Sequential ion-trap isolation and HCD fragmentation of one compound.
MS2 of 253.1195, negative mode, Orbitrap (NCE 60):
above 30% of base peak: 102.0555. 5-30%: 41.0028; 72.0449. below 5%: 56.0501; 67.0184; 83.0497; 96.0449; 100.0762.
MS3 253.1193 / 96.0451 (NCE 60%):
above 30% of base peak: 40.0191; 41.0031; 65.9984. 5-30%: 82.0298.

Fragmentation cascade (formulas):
C12H17N2O4-, minus C7H11NO3 gives C5H6NO-
1. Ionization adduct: [M-H]-
2. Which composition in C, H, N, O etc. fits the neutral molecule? C12H18N2O4
3. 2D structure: CN(C(=O)CCc1c(C)noc1C)C(C)C(=O)O
